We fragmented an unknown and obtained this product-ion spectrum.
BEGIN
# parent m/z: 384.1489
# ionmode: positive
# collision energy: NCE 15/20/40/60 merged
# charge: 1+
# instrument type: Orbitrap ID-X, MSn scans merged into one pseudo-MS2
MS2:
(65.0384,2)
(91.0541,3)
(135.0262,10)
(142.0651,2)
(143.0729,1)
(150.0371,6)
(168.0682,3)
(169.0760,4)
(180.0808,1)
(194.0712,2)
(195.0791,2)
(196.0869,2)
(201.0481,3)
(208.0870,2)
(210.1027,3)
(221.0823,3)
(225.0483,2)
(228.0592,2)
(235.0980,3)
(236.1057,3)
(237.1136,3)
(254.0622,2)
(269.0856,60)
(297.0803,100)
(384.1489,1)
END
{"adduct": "[M+H]+", "neutral_mass": "383.1416", "precursor_ion": "C19H22N5O2S+", "fragments": "297.0803 C15H13N4OS+, 269.0856 C14H13N4S+", "neutral_losses": "C4H9NO (morpholine) to 297.0803", "formula": "C19H21N5O2S", "rdbe": "12", "groups": "amide; thioether; benzene ring; morpholine; pyrazole", "smiles": "Cc1ccc(-n2ncc3c(C)nnc(SCC(=O)N4CCOCC4)c32)cc1"}
